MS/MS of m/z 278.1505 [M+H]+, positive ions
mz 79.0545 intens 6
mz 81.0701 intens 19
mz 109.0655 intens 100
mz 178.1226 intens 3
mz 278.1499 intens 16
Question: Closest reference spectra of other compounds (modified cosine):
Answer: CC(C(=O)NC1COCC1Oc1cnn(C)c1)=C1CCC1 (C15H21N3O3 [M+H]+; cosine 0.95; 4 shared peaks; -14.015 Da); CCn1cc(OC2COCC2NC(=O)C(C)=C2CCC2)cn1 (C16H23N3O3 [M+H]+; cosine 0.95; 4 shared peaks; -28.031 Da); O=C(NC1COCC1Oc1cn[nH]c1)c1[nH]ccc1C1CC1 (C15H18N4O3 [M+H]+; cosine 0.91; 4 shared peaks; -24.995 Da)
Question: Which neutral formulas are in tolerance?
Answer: C14H19N3O3 (+2.1 ppm), C12H21F2N3S (+2.9 ppm), C14H19F4N (-7.7 ppm); 11 CHNOPSFCl formulas within 10 ppm
Question: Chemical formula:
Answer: C14H19N3O3
Question: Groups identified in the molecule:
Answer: amide; pyrazole
Question: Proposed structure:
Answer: CC(C(=O)NC1COCC1Oc1cn[nH]c1)=C1CCC1
Question: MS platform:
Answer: Bruker timsTOF Pro 2
Question: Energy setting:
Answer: 20 eV
Question: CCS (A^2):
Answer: 161.8
